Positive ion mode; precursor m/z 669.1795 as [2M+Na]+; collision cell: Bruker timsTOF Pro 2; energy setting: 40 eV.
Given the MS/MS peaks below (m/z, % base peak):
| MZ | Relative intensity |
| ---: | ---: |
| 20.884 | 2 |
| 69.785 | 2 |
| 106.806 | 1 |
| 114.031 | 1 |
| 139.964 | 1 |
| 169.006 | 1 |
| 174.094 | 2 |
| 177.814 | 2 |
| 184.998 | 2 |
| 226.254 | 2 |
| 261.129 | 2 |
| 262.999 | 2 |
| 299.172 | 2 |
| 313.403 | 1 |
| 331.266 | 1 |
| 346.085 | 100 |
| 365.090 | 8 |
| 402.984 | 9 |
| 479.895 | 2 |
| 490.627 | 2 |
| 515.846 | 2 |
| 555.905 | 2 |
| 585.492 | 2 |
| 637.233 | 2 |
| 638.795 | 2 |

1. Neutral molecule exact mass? 323.0940
2. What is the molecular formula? C14H17N3O4S
3. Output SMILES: CCc1ccc(C(=O)O)cc1S(=O)(=O)NCc1cnn(C)c1
4. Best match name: 4-ethyl-3-{[(1-methyl-1H-pyrazol-4-yl)methyl]sulfamoyl}benzoic acid
